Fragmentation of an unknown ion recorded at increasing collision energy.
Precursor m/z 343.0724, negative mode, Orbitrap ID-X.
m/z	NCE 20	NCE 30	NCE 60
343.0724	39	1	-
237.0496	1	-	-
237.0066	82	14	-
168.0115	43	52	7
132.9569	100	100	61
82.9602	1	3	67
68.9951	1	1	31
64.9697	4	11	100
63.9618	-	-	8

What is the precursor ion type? [M-H]-. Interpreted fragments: 68.9951 CF3-, 64.9697 HO2S-. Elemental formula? C15H15F3N2O2S. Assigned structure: NC(c1ccccc1)C(NS(=O)(=O)C(F)(F)F)c1ccccc1.
